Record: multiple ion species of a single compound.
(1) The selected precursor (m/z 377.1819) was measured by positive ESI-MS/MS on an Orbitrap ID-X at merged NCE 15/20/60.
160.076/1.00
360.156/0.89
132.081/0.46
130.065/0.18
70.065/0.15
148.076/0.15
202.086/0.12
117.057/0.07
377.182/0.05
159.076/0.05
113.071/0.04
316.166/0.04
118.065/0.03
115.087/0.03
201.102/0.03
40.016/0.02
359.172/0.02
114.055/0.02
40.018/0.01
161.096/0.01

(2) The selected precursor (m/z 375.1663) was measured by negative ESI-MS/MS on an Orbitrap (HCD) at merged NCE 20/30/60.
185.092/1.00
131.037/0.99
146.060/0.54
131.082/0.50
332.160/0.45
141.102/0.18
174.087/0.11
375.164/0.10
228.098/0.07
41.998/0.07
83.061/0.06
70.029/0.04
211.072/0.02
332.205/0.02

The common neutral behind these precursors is 376.1746 from 377.1819 as [M+H]+; 376.1736 from 375.1663 as [M-H]-.
Formula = C18H24N4O5
Fragments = from the [M-H]- precursor, 332.160 C17H22N3O4-; 185.092 C8H13N2O3-; 146.060 C9H8NO-; 141.102 C7H13N2O-; 131.082 C5H11N2O2-
Smiles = C(CCC(NC(=O)CCn1ccc2cccc(OC)c21)C(=O)O)NC(N)=O
